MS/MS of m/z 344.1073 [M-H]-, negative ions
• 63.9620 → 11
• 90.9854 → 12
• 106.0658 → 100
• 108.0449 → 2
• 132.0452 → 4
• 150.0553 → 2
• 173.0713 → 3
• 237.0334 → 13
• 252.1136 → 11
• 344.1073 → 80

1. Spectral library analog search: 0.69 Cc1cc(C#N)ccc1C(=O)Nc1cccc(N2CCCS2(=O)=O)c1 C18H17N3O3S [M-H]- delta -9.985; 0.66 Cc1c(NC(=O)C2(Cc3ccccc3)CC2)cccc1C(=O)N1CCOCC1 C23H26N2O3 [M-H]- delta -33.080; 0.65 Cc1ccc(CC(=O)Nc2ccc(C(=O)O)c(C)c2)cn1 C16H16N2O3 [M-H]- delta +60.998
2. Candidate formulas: C17H19N3O3S (-0.4 ppm), C12H22F2NO6P (-2.0 ppm), C12H14F3N7O2 (-4.4 ppm); 35 CHNOPSFCl formulas within 5 ppm
3. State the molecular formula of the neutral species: C17H19N3O3S
4. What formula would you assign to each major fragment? 252.1136 C15H14N3O-, 237.0334 C10H9N2O3S-, 173.0713 C10H9N2O-, 132.0452 C8H6NO-, 106.0658 C7H8N-, 90.9854 C2H3O2S-, 63.9620 O2S-
5. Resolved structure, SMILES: Cc1ccc(CC(=O)Nc2cccc(N3CCCS3(=O)=O)c2)cn1
6. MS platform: Orbitrap ID-X
7. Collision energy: stepped or merged NCE 20/30/60
